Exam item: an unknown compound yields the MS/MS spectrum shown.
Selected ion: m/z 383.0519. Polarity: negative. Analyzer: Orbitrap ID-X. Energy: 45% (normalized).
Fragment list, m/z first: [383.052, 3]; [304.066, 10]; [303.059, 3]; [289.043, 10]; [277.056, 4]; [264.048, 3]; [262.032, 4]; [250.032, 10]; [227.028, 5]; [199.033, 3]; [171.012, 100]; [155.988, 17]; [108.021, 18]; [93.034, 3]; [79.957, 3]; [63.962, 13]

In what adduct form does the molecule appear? [M-H]-. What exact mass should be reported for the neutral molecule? 384.0602. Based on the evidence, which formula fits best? C19H16N2O3S2. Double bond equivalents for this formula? 13. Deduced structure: N(c1cc(-c2csc(C#N)c2)ccc1C)S(=O)(=O)c1ccc(OC)cc1.
